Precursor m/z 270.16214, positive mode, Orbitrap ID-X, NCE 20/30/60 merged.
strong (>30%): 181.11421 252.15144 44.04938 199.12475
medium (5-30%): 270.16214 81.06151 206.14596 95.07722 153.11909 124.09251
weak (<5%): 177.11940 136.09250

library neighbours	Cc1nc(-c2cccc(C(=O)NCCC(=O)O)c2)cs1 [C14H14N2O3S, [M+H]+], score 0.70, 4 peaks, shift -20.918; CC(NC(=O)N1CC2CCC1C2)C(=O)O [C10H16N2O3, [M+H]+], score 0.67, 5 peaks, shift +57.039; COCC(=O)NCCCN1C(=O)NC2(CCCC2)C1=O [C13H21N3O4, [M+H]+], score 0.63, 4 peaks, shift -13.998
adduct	[M+H-H2O]+
neutral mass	287.1653
formula	C11H22BN3O5
fragments	252.15144 C11H19BN3O3+, 181.11421 C8H14BN2O2+, 44.04938 C2H6N+
name	Numidargistat
smiles	CC(N)C(=O)N1CC(CCCB(O)O)C(N)(C(=O)O)C1
